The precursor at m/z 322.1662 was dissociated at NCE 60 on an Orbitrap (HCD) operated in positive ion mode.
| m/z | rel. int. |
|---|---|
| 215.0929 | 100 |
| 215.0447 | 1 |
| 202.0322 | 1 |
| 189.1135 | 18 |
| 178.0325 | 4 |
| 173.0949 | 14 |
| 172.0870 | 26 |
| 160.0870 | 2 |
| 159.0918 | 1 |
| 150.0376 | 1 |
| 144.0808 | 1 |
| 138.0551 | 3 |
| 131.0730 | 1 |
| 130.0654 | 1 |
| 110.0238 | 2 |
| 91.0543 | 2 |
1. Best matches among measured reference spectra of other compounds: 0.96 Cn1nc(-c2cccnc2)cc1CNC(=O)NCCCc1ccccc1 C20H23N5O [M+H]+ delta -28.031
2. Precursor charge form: [M+H]+
3. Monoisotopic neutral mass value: 321.1590
4. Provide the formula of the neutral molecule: C18H19N5O
5. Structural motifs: urea; benzene ring; pyridine; pyrazole
6. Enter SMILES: Cc1ccccc1NC(=O)NCc1cc(-c2ccncc2)nn1C
